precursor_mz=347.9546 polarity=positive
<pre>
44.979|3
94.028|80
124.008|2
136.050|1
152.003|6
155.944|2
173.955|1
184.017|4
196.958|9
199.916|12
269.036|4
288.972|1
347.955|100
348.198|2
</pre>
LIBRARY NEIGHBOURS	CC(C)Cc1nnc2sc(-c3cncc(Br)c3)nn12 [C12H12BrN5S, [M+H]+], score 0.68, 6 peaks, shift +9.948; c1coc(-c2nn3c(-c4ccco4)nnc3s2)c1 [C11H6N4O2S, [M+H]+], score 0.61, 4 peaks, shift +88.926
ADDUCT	[M+H]+
NEUTRAL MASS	346.9476
FORMULA	C12H6BrN5OS
GROUPS	pyridine; furan; aryl bromide
SMILES	Brc1cncc(-c2nn3c(-c4ccco4)nnc3s2)c1
INSTRUMENT	Orbitrap ID-X
COLLISION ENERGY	stepped or merged NCE 20/30/60
